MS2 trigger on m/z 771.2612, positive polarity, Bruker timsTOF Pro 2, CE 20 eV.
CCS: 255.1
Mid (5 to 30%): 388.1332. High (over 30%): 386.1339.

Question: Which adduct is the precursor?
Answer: [2M+H]+
Question: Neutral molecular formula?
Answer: C17H21F2N3O3S
